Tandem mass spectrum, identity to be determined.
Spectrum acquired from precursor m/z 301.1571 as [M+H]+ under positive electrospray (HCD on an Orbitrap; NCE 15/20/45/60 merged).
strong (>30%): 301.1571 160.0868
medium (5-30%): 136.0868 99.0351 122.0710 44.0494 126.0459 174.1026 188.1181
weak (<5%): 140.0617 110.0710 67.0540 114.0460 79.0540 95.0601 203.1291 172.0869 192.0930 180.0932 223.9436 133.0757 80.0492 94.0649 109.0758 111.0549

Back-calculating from [M+H]+, 301.1571 - 1.0073 yields a neutral mass of 300.1498 Da.
Note: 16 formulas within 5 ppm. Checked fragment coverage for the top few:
C15H17FN6 -0.2 ppm, 98%
C8H25N6O2PS +0.3 ppm, 54%
C14H24N2O3S -3.1 ppm, 28%
C12H18F2N6O -4.0 ppm, 98%
C14H21FN2O4 +4.3 ppm, 27%
Candidate C15H17FN6 preferred (-0.2 ppm, RDBE 10); candidates such as C12H18F2N6O achieve the same coverage only with more heteroatom kinds.
Diagnostic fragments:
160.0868 C9H10N3+, loss of C6H8FN3
136.0868 C7H10N3+, loss of C8H8FN3
122.0710 C6H8N3+, loss of C9H10FN3
99.0351 C4H4FN2+, loss of C11H14N4
44.0494 C2H6N+, loss of C13H12FN5
In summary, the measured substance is Cc1ccnc(N2CC3CN(c4ncncc4F)CC3C2)n1, of composition C15H17FN6.
